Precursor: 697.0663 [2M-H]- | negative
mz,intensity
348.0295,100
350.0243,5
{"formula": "C12H13F2N3O3S2", "precursor_ion": "C24H25F4N6O6S4-", "rdbe": "7", "instrument": "Bruker timsTOF Pro 2", "collision_energy": "20 eV", "ccs": "240.3"}
